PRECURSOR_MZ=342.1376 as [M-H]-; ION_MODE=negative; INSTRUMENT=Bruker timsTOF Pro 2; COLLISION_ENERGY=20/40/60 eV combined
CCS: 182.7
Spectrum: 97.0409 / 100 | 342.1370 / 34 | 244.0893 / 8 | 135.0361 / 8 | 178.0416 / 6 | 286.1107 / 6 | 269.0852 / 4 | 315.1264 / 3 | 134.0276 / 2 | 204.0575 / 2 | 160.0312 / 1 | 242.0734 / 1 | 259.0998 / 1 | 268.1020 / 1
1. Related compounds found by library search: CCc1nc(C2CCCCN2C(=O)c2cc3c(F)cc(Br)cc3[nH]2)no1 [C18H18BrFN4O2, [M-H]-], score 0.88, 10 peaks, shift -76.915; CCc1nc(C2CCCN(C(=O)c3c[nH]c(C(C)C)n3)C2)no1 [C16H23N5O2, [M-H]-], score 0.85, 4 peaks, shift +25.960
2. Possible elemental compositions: C17H18FN5O2 (+1.2 ppm), C13H26FNO6S (-4.7 ppm), C13H24ClF2N3O3 (-7.4 ppm); 48 CHNOPSFCl formulas within 10 ppm
3. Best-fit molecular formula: C17H18FN5O2
4. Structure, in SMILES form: CCc1nc(C2CCCCN2C(=O)c2cc(F)cc3[nH]cnc23)no1
